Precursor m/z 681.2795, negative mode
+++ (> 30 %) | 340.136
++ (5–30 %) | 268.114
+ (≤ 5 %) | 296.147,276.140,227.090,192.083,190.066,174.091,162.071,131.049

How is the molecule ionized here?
[2M-H]-
Which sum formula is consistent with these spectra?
C20H20FNO3
Functional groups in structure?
carboxylic acid; amide; benzene ring; pyrrolidine; aryl fluoride
Tentative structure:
O=C(O)c1ccc(CCC(=O)N2CCCC2c2ccc(F)cc2)cc1
Q: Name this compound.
4-{3-[2-(4-fluorophenyl)pyrrolidin-1-yl]-3-oxopropyl}benzoic acid
MS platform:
Bruker timsTOF Pro 2
Collision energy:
stepped 20/40/60 eV
CCS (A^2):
257.1
